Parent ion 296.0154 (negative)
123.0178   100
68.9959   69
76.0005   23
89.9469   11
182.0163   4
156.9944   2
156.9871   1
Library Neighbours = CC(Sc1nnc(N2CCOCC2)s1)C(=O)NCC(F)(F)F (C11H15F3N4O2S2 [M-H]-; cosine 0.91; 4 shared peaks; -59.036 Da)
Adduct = [M-H]-
Neutral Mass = 297.0217
Candidate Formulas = C9H10F3N3OS2 (+3.2 ppm), C10H10ClF2NO5 (+3.8 ppm), C9H10F2NO6P (+4.4 ppm), C19H7NOS (-7.3 ppm), C12H9FNO5P (+8.2 ppm); 60 CHNOPSFCl formulas within 10 ppm
Formula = C9H10F3N3OS2
Fragments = 76.0005 C2F2N-; 68.9959 CF3-
Smiles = C(=O)(CSc1nnc(C2CC2)s1)NCC(F)(F)F
Instrument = Bruker timsTOF Pro 2
Collision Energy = 60 eV
Ccs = 160.9
